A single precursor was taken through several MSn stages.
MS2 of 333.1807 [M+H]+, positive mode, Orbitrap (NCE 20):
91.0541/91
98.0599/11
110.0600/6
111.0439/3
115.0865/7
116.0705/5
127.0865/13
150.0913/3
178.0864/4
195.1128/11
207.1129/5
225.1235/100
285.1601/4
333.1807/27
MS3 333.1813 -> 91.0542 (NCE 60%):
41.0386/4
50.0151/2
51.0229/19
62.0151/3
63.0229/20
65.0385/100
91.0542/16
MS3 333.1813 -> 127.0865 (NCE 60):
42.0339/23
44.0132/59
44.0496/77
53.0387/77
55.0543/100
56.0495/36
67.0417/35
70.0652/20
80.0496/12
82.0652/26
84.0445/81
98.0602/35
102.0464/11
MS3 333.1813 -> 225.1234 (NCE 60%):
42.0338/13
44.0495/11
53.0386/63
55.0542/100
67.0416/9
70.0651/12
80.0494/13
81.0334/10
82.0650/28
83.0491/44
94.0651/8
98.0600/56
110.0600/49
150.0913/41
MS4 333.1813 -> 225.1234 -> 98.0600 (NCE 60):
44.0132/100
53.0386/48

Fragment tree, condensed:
C18H25N2O4+ -(C11H18N2O4)-> C7H7+
C18H25N2O4+ -(C12H14O3)-> C6H11N2O+
C18H25N2O4+ -(C7H8O)-> C11H17N2O3+ -(C6H9NO2)-> C5H8NO+
{"formula": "C18H24N2O4", "smiles": "NC(=O)CC1CN(C(=O)C2(OCc3ccccc3)CCOCC2)C1"}
